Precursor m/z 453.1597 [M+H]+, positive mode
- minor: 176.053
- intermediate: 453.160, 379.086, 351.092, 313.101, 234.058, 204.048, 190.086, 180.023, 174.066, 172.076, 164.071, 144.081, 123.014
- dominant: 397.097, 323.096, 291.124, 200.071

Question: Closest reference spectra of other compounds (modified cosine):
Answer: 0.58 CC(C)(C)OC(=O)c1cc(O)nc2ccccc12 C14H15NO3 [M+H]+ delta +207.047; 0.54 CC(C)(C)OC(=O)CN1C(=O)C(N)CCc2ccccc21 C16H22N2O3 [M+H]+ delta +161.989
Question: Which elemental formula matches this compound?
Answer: C23H24N4O4S
Question: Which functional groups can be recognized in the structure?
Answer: ester, lactam, thioether, benzene ring, pyridine
Question: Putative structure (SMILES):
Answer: c1ccc2c(c1)CCC(Sc1nnc(-c3ccncc3)o1)C(=O)N2CC(=O)OC(C)(C)C
Question: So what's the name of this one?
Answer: tert-butyl 2-[2-oxo-3-[(5-pyridin-4-yl-1,3,4-oxadiazol-2-yl)sulfanyl]-4,5-dihydro-3H-1-benzazepin-1-yl]acetate
Question: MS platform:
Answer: Orbitrap ID-X
Question: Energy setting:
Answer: NCE 30%
